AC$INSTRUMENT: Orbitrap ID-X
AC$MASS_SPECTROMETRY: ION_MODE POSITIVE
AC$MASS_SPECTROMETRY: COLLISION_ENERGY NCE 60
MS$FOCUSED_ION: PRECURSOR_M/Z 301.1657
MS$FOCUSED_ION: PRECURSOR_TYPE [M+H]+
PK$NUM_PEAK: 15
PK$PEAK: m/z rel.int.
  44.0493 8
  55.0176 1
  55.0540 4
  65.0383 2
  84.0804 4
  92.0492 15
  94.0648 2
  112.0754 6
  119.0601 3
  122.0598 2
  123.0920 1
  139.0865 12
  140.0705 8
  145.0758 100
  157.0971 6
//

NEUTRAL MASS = 300.1586
PRECURSOR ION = C16H21N4O2+
FRAGMENTS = 157.0971 C7H13N2O2+; 145.0758 C9H9N2+; 140.0705 C7H10NO2+; 139.0865 C7H11N2O+; 112.0754 C6H10NO+; 92.0492 C6H6N+; 55.0540 C4H7+; 44.0493 C2H6N+
DIAGNOSTIC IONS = 84.0804 = tetrahydropyridinium (piperidine type)
FORMULA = C16H20N4O2
RDBE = 9
GROUPS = amide, lactam, benzene ring, imidazole
SMILES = CC(NC(=O)C1CCN(C)C(=O)C1)c1nc2ccccc2[nH]1
NAME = N-[(1S)-1-(1H-1,3-benzodiazol-2-yl)ethyl]-1-methyl-2-oxopiperidine-4-carboxamide
